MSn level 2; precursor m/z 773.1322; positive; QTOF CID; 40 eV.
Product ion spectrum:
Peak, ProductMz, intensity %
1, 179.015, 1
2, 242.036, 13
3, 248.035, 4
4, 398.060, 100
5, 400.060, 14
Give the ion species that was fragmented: [2M+Na]+. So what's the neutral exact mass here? 375.0711. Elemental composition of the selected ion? C34H34N6NaO6S4+. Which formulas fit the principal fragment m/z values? 248.035 C10H11NNaO3S+; 242.036 C10H9N3NaOS+. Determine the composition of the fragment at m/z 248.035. C10H11NNaO3S+. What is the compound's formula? C17H17N3O3S2. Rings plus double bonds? 11. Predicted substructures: amide, sulfonamide, benzene ring, thiazole. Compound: N-(1,3-benzothiazol-2-yl)-2-(N-methyl-4-methylbenzenesulfonamido)acetamide. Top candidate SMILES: Cc1ccc(S(=O)(=O)N(C)CC(=O)Nc2nc3ccccc3s2)cc1.
